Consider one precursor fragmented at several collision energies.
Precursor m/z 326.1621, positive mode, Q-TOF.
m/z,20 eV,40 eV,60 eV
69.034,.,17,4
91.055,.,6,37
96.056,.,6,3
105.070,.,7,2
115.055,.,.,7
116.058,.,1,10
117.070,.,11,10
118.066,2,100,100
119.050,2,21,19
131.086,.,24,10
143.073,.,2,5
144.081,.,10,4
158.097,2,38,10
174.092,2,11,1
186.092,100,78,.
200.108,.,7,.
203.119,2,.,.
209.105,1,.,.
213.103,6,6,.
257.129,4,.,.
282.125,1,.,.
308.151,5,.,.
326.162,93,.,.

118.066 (C8H8N+) becomes the base peak at high energy, while 186.092 (C12H12NO+) holds that role at low energy.
Question: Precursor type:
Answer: [M+H]+
Question: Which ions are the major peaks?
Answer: 186.092 C12H12NO+, 174.092 C11H12NO+, 158.097 C11H12N+, 118.066 C8H8N+, 91.055 C7H7+, 69.034 C4H5O+
Question: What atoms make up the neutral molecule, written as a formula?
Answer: C17H19N5O2
Question: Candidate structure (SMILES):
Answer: Cc1ccc(-c2nc(CCNC(=O)C(C)n3cncn3)co2)cc1
